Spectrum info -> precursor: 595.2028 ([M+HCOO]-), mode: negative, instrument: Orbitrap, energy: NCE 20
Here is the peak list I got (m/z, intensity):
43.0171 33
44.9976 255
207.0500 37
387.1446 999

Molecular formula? C27H34O12. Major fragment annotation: 387.1446 C21H23O7-, 44.9976 CHO2-. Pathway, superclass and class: Shikimates and Phenylpropanoids > Lignans > Dibenzylbutyrolactone lignans. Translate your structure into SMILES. COc1ccc(CC2COC(=O)C2(O)Cc2ccc(OC3OC(CO)C(O)C(O)C3O)c(OC)c2)cc1OC. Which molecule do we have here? Tracheloside.
